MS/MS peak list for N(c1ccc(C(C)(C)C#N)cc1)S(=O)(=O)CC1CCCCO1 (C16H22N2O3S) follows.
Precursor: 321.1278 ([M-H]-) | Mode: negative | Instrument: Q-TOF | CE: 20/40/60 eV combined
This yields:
131.0743 35
132.0821 18
195.0369 5
294.1173 75
321.1283 100
CCS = 183.1
